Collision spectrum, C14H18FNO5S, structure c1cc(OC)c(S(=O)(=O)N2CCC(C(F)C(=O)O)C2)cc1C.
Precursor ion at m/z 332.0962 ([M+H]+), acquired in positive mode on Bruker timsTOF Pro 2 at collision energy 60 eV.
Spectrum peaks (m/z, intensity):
strong (>30%): 91.0549
medium (5-30%): 77.0395 105.0342
weak (<5%): 106.0416 109.0653 108.0454 94.0417 80.0504
